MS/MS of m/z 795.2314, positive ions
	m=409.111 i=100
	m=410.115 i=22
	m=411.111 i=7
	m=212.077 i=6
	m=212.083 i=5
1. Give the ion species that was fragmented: [2M+Na]+
2. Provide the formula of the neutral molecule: C19H19FN4O2S
3. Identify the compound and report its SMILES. c1ccc(OC)c(-n2c(C)nnc2SCC(=O)NCc2ccc(F)cc2)c1
4. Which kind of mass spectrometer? Bruker timsTOF Pro 2
5. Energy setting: stepped 20/40/60 eV
6. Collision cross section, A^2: 270.5
